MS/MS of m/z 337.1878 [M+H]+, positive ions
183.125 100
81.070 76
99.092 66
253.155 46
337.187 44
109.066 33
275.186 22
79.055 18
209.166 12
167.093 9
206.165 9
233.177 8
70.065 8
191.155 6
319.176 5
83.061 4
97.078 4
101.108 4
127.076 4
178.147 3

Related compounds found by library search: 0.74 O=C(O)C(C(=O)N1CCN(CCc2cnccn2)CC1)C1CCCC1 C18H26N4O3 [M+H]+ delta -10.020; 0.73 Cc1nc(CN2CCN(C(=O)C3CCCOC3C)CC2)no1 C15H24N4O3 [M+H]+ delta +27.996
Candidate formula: C16H24N4O4
Main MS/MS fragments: 275.186 C15H23N4O+, 253.155 C13H21N2O3+, 209.166 C12H21N2O+, 183.125 C8H15N4O+, 109.066 C7H9O+, 99.092 C5H11N2+, 81.070 C6H9+, 79.055 C6H7+
Output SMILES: Cc1nc(CN2CCN(C(=O)C3(C(=O)O)CCCCC3)CC2)no1
Which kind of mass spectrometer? Bruker timsTOF Pro 2
Which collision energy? stepped 20/40/60 eV
Collision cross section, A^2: 177.5
